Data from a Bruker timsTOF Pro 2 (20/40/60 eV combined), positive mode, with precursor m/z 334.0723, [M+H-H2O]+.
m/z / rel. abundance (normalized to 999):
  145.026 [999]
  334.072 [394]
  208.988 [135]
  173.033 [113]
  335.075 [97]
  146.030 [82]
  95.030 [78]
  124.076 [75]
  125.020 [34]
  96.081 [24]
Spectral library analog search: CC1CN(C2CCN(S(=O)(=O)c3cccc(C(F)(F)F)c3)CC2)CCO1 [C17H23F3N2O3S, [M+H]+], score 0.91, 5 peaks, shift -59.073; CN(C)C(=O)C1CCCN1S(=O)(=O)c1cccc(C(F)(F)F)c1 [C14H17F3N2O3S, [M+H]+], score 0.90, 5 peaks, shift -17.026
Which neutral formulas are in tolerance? C8H16ClF2N5O6 (-0.4 ppm), C9H22NO9PS (+0.9 ppm), C14H16F3NO4S (+1.1 ppm), C14H15Cl2N7 (-2.9 ppm); 102 CHNOPSFCl formulas within 10 ppm
Candidate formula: C14H16F3NO4S
Can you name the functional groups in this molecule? carboxylic acid, sulfonamide, benzene ring, pyrrolidine, trifluoromethyl
Structure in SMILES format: O=C(O)CCC1CCCN1S(=O)(=O)c1cccc(C(F)(F)F)c1
